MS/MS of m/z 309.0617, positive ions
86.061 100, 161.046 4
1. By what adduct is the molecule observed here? [M+H]+
2. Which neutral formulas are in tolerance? C12H12ClF3N2O2 (+1.6 ppm), C11H15F2N2O2PS (-5.1 ppm), C18H10ClFN2 (+9.0 ppm), C10H14FN2O6P (-9.5 ppm); 71 CHNOPSFCl formulas within 10 ppm
3. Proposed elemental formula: C12H12ClF3N2O2
4. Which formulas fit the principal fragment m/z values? 86.061 C4H8NO+
5. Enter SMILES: c1c(NC(=O)C2COCCN2)ccc(Cl)c1C(F)(F)F
6. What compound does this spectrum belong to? N-[4-chloro-3-(trifluoromethyl)phenyl]morpholine-3-carboxamide
7. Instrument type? Bruker timsTOF Pro 2
8. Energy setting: 60 eV
9. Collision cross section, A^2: 174.1
